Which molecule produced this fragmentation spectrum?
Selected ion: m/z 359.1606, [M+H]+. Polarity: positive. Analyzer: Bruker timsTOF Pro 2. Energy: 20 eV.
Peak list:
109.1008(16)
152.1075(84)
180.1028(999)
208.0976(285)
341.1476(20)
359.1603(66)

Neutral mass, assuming [M+H]+: 359.1606 - 1.0073 = 358.1533 Da.
77 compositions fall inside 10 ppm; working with C19H22N2O5 (+1.3 ppm; RDBE 10).
The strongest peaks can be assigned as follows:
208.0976 C11H14NO3+, loss of C8H9NO2
180.1028 C10H14NO2+, loss of C9H9NO3
152.1075 C9H14NO+, loss of C10H9NO4
Annotation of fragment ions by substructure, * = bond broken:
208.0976 *C(=O)CN1C(=O)CC2(CCCCC2)C1=O
180.1028 *CN1C(=O)CC2(CCCCC2)C1=O
Result: methyl 4-(2-{1,3-dioxo-2-azaspiro[4.5]decan-2-yl}acetamido)benzoate | C19H22N2O5 | COC(=O)c1ccc(NC(=O)CN2C(=O)CC3(CCCCC3)C2=O)cc1
